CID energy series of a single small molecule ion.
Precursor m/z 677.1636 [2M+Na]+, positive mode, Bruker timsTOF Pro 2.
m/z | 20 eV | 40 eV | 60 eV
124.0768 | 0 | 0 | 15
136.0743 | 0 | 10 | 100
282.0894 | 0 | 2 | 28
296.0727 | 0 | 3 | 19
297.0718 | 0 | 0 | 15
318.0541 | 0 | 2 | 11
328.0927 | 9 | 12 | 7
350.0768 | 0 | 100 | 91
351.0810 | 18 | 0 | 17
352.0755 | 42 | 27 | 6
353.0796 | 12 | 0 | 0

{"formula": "C15H18ClNO5", "smiles": "C1CN(C(=O)COc2cccc(Cl)c2)C(COC)(C(=O)O)C1", "name": "1-[2-(3-chlorophenoxy)acetyl]-2-(methoxymethyl)pyrrolidine-2-carboxylic acid"}
